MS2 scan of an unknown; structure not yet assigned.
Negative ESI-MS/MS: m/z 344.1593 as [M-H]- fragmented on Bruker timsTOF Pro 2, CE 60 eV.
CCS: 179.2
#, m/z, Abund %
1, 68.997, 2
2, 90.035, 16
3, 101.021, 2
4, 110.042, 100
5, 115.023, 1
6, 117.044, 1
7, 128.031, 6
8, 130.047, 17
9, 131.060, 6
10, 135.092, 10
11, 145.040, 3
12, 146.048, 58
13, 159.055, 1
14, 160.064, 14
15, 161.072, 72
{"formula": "C16H22F3N3O2", "groups": "methoxy; urea; pyridine; piperidine; trifluoromethyl", "smiles": "COC1(C(F)(F)F)CCN(C(=O)Nc2c(C)cc(C)nc2C)CC1"}
